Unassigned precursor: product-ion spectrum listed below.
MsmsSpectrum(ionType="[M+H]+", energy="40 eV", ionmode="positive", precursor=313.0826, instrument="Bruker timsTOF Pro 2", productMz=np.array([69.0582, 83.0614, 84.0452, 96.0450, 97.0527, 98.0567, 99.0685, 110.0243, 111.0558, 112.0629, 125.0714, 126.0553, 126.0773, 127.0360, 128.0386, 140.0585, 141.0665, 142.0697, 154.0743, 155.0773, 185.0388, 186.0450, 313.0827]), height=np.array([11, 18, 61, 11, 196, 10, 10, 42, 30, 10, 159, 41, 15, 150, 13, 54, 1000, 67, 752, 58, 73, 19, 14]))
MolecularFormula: C14H14F2N2O2S. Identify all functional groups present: thioether; benzene ring; pyrimidine; aryl fluoride. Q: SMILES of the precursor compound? Cn1c(CSCc2ccc(F)c(F)c2)cc(=O)n(C)c1=O. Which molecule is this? 6-({[(3,4-difluorophenyl)methyl]sulfanyl}methyl)-1,3-dimethyl-1,2,3,4-tetrahydropyrimidine-2,4-dione.
